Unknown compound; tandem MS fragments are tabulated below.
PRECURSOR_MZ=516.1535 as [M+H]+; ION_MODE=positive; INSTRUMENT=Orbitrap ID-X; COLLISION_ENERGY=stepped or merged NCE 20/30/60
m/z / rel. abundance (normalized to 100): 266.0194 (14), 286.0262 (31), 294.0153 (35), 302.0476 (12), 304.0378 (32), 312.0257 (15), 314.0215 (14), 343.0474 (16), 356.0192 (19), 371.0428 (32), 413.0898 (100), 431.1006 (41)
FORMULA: C21H24F3N5O5S
SMILES: Cc1[nH]nc(C(F)(F)F)c1Cc1sc2c(c1C(=O)N1CC(C)(O)CO1)c(=O)n(C)c(=O)n2C(C)C
